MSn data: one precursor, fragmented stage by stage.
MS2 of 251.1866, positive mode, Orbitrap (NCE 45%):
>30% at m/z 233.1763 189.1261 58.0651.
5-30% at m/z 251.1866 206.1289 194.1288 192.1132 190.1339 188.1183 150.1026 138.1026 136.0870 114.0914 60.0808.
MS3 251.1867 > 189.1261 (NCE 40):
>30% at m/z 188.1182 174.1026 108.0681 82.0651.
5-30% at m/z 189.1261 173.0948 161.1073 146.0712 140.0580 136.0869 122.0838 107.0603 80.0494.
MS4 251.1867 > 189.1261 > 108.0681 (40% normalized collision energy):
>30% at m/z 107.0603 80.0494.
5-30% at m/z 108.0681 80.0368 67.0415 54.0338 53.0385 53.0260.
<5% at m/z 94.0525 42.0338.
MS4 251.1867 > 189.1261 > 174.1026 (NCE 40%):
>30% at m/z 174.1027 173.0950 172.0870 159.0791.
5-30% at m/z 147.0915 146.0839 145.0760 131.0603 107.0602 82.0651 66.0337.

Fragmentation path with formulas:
C13H23N4O+ -(C2H8NO)-> C11H15N3+ -(C5H7N)-> C6H8N2+
C13H23N4O+ -(C2H8NO)-> C11H15N3+ -(CH3)-> C10H12N3+
adduct: [M+H]+
formula: C13H22N4O
smiles: CCc1cc(N2CCC(O)(CN(C)C)C2)ncn1
